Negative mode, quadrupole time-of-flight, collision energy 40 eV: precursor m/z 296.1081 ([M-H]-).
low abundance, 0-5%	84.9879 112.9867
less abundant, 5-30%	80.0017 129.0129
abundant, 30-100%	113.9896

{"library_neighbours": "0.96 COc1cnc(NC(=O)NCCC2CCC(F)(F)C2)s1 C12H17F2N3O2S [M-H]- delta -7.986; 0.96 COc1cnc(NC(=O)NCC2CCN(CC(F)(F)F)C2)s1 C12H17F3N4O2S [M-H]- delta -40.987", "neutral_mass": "297.1147", "candidate_formulas": "C13H19N3O3S (+2.2 ppm), C11H24NO4PS (-3.3 ppm), C12H22Cl2FN3 (-7.1 ppm); 31 CHNOPSFCl formulas within 10 ppm", "formula": "C13H19N3O3S", "fragments": "129.0129 C4H5N2OS-, 113.9896 C3H2N2OS-", "smiles": "COc1cnc(NC(=O)NC2(C3CCCCO3)CC2)s1", "name": "1-(5-methoxy-1,3-thiazol-2-yl)-3-[1-(oxan-2-yl)cyclopropyl]urea"}
